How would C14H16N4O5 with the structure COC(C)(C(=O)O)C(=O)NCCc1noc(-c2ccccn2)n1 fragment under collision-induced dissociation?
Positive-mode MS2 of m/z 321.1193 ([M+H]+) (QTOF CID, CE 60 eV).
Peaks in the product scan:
strong (>30%): 78.0348 [C5H4N+]
medium (5-30%): 105.0454 106.0293
weak (<5%): 119.0610 162.0675 [C8H8N3O+] 173.0828 [C9H9N4+] 174.0675 [C9H8N3O+]
